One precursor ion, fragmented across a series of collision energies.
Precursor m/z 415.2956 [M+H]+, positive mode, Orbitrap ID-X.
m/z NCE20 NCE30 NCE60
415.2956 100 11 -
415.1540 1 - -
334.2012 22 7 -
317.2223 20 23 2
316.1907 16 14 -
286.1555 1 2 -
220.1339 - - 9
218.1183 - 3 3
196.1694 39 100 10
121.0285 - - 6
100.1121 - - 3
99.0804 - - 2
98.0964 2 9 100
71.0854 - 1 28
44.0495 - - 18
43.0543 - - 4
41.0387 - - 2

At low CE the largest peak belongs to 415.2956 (C25H39N2O3+); by high CE, 98.0964 (C6H12N+) is largest.
Question: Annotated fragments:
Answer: 317.2223 C19H29N2O2+, 316.1907 C19H26NO3+, 196.1694 C12H22NO+, 98.0964 C6H12N+, 71.0854 C5H11+, 44.0495 C2H6N+
Question: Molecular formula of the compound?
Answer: C25H38N2O3
Question: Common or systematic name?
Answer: 2-ETHYL-1-(3-{[4-(4-METHYLPIPERIDINE-1-CARBONYL)PHENOXY]METHYL}PIPERIDIN-1-YL)BUTAN-1-ONE
Question: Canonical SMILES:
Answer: CCC(CC)C(=O)N1CCCC(COc2ccc(C(=O)N3CCC(C)CC3)cc2)C1
